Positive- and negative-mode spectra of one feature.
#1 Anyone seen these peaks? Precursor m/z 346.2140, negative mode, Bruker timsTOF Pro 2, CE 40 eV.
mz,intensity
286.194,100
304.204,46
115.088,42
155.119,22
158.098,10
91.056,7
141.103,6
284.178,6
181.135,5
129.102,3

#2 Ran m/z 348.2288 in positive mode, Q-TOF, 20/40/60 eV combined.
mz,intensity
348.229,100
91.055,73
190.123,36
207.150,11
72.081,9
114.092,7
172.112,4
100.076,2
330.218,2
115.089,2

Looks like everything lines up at 347.2213 from 346.2140 as [M-H]-; 347.2215 from 348.2288 as [M+H]+ neutral.
formula: C19H29N3O3
fragments: from the [M-H]- precursor, 304.204 C17H26N3O2-, 286.194 C17H24N3O-, 158.098 C11H12N-, 155.119 C8H15N2O-, 115.088 C5H11N2O-
smiles: CC(=O)NC(C(=O)NCC1CC(O)CN1Cc1ccccc1)C(C)C
